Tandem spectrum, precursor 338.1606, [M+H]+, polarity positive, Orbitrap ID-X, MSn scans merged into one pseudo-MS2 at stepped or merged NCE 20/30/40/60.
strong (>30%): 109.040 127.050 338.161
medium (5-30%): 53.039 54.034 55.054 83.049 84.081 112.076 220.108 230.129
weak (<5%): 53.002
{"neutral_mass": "337.1539", "formula": "C18H19N5O2", "groups": "amide; benzene ring; pyrrolidine; pyrazole", "smiles": "Cc1cc(C(=O)N2CC(C)C(c3nc(-c4ccccc4)no3)C2)n[nH]1"}
